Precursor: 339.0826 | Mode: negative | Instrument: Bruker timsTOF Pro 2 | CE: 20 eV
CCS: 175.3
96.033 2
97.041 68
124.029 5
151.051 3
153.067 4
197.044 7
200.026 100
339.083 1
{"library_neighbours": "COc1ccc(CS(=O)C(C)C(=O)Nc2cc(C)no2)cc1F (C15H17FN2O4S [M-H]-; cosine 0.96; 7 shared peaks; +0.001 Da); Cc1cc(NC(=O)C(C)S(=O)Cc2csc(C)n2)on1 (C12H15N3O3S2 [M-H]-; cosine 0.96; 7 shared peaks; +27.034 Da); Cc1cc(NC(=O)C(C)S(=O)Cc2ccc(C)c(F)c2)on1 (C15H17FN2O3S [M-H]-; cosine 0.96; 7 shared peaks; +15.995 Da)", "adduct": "[M-H]-", "formula": "C15H17FN2O4S", "precursor_ion": "C15H16FN2O4S-", "fragments": "200.026 C7H8N2O3S-; 197.044 C10H10FOS-; 153.067 C7H9N2O2-", "rdbe": "8", "smiles": "COc1ccc(F)cc1CS(=O)C(C)C(=O)Nc1cc(C)no1"}
